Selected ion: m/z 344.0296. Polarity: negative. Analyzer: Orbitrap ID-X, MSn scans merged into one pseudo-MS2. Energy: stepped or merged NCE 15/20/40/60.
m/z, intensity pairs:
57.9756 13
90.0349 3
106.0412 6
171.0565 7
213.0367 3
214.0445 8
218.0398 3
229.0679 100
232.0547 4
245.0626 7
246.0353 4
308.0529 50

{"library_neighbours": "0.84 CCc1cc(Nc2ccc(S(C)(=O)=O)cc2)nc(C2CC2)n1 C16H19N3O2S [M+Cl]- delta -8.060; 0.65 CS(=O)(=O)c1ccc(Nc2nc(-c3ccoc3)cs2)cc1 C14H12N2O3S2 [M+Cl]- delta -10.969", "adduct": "[M+Cl]-", "formula": "C13H15N3O2S2", "fragments": "308.0529 C13H14N3O2S2-, 245.0626 C12H11N3OS-, 229.0679 C12H11N3S-, 214.0445 C11H8N3S-, 106.0412 C5H4N3-", "neutral_losses": "ClH (hydrogen chloride) to 308.0529", "groups": "sulfone, aniline nitrogen, thioether, benzene ring, pyrimidine", "smiles": "CSc1ncc(C)c(Nc2ccc(S(C)(=O)=O)cc2)n1", "name": "N-(4-methanesulfonylphenyl)-5-methyl-2-(methylsulfanyl)pyrimidin-4-amine"}
